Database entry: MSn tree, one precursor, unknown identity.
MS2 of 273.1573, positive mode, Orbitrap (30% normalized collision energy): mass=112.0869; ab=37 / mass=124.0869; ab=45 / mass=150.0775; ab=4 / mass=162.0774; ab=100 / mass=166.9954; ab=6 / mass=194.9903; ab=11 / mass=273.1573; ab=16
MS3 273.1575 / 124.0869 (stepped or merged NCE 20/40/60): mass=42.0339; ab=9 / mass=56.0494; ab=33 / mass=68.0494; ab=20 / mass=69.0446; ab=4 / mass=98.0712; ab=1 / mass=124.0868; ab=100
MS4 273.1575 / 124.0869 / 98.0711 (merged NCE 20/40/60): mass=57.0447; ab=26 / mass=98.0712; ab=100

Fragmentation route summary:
C12H17N8+, minus C6H7N5 gives C6H10N3+, minus C2H2 gives C4H8N3+
ADDUCT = [M+H]+
FORMULA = C12H16N8
SMILES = c1(CCNc2cc(C)nc3ncnn23)nnc(C)n1C
